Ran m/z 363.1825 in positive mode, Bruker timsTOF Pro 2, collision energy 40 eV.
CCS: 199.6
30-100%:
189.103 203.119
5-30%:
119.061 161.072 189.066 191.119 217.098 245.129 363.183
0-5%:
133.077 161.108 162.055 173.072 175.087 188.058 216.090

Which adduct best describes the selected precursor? [M+H]+
Molecular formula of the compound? C21H22N4O2
Structure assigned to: 3-(1H-1,3-benzodiazol-1-yl)-N-(1-ethyl-2-oxo-1,2,3,4-tetrahydroquinolin-6-yl)propanamide
Which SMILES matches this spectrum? C(CC(=O)Nc1ccc2c(c1)CCC(=O)N2CC)n1cnc2ccccc21
